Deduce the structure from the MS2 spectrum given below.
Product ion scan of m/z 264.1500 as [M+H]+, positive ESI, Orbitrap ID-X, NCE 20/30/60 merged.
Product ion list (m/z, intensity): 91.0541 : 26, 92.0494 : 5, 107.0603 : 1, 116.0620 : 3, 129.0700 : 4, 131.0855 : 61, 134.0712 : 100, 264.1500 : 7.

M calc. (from [M+H]+): 264.1500 - 1.0073 = 263.1427 Da
5 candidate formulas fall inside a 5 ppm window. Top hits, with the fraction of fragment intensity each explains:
C17H17N3 +1.8 ppm, 100%
C9H18F5N3 +2.4 ppm, 0%
C14H18FN3O -2.5 ppm, 100%
C7H15F2N9 +3.3 ppm, 50%
C9H21N5O2S +4.3 ppm, 0%
Fragment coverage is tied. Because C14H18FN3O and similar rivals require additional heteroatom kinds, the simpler C17H17N3 is chosen (+1.8 ppm; RDBE 11).
Key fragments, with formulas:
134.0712 C7H8N3+, loss of C10H10
131.0855 C10H11+, loss of C7H7N3
129.0700 C10H9+, loss of C7H9N3
116.0620 C9H8+, loss of C8H10N3
91.0541 C7H7+, loss of C10H11N3; benzyl/tropylium
Annotation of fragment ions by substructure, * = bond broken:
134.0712 *Nc1nc2ccccc2[nH]1
131.0855 *C1CCCc2ccccc21
129.0700 *C1CCCc2ccccc21
116.0620 *CCCc1ccccc1*
All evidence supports C17H17N3 with the connectivity c1ccc2c(c1)CCCC2Nc1nc2ccccc2[nH]1.
